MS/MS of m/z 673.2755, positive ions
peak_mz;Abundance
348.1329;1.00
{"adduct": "[2M+Na]+", "formula": "C18H19N3O3", "instrument": "Bruker timsTOF Pro 2", "collision_energy": "60 eV", "ccs": "247.4"}
